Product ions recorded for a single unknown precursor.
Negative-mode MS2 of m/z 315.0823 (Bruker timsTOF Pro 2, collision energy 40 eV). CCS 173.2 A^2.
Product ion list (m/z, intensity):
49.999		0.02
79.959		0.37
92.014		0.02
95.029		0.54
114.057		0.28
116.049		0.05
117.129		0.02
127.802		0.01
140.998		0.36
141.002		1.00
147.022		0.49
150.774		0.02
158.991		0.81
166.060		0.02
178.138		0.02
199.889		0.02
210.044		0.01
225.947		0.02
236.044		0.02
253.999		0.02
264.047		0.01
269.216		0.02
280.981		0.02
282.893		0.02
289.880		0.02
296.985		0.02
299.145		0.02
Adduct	[M-H]-
Neutral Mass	316.0893
Precursor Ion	C13H16FN2O4S-
Fragments	141.002 C6H5O2S-, 114.057 C5H8NO2-, 79.959 O3S-
Formula	C13H17FN2O4S
Rdbe	6
Groups	carboxylic acid; tertiary amine; sulfonamide; benzene ring; piperazine; aryl fluoride
Smiles	CC(C(=O)O)N1CCN(S(=O)(=O)c2ccccc2F)CC1
